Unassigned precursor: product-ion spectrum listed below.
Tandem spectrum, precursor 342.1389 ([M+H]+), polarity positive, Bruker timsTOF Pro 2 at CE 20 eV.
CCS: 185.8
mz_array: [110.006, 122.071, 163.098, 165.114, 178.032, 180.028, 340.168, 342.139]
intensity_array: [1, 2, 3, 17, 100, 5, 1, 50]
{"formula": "C17H19N5OS", "smiles": "Cc1oc(-c2cccs2)nc1CN1CCN(c2ncccn2)CC1"}
